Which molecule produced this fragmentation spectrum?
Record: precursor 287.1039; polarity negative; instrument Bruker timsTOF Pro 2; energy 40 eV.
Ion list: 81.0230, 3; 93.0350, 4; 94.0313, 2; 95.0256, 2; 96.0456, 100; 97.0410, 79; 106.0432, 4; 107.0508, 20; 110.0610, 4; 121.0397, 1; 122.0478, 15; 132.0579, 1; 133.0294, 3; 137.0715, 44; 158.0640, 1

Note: [M-H]- assumed; M = 287.1039 + 1.0073 = 288.1112 Da.
Got 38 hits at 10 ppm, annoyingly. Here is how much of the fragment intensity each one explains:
C15H16N2O4 +0.6 ppm, 100%
C8H16N8O2S -1.8 ppm, 100%
C12H17FN2O5 -3.4 ppm, 100%
C10H17ClN6O2 +3.6 ppm, 100%
C11H12N8O2 +9.9 ppm, 100%
Equal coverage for C15H16N2O4 and C11H12N8O2 in the MS/MS; the formula we report is C15H16N2O4 (+0.6 ppm, RDBE 9).
Annotated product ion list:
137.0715 C7H9N2O-, loss of C8H6O3
107.0508 C7H7O-, loss of C8H8N2O3
106.0432 C7H6O-, loss of C8H9N2O3
97.0410 C4H5N2O-, loss of C11H10O3
93.0350 C6H5O-, loss of C9H10N2O3
This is 2-[(2-methyl-2,3,4,5-tetrahydro-1,4-benzoxazepin-4-yl)methyl]-1,3-oxazole-4-carboxylic acid (C15H16N2O4): C(=O)(O)c1coc(CN2Cc3ccccc3OC(C)C2)n1
